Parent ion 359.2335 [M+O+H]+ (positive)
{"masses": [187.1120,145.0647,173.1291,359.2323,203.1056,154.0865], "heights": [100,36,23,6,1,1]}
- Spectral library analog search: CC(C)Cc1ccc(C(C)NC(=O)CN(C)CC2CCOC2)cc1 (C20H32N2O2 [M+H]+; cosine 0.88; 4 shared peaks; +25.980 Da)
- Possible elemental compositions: C21H30N2O2 (+1.7 ppm), C18H34ClF3 (+3.5 ppm), C19H29F3N2 (+8.8 ppm); 21 CHNOPSFCl formulas within 10 ppm
- What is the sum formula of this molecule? C21H30N2O2
- Substructures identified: amide; tertiary amine; benzene ring; piperidine; furan
- Structure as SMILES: CCCCc1oc2ccccc2c1CN1CCC(N(C)C(C)=O)CC1
- MS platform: Bruker timsTOF Pro 2
- Which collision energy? 20 eV
- Collision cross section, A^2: 192.4
